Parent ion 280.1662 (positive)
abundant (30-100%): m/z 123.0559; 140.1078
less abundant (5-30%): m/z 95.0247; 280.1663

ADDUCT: [M+H]+
FORMULA: C14H21N3O3
SMILES: CCn1cc(C(=O)N2CCCCC2CCC(=O)O)cn1
INSTRUMENT: Bruker timsTOF Pro 2
COLLISION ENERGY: 20 eV
CCS: 162.4
